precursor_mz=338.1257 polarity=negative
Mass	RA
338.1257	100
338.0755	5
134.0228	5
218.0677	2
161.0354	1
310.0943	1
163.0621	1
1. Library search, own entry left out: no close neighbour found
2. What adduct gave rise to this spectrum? [M-H]-
3. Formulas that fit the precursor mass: C17H17N5O3 (-0.5 ppm), C12H18ClN9O (+2.0 ppm), C14H18FN5O4 (-3.9 ppm); 23 CHNOPSFCl formulas within 5 ppm
4. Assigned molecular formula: C17H17N5O3
5. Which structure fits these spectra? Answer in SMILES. CCOc1nccn2c(CNC(=O)c3ccc(C(C)=O)cc3)nnc12
6. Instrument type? Orbitrap ID-X
7. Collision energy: NCE 20%
